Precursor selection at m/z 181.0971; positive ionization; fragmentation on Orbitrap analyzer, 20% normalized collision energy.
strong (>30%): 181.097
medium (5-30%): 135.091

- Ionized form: [M+H]+
- Possible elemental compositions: C9H12N2O2 (-0.3 ppm), C4H13ClN6 (+4.5 ppm)
- Molecular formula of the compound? C9H12N2O2
- Formula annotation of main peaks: 135.091 C8H11N2+
- Candidate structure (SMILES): Cn1ncc2c1CC(C(=O)O)CC2
